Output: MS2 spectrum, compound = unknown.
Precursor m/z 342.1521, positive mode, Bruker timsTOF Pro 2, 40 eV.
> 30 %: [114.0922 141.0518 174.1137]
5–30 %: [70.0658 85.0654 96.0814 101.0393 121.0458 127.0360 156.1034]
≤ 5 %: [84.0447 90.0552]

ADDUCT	[M+H]+
FORMULA	C17H21F2NO4
GROUPS	carboxylic acid, amide, benzene ring, aryl fluoride
SMILES	O=C(O)CCN(CC1CCCO1)C(=O)CCc1cc(F)ccc1F
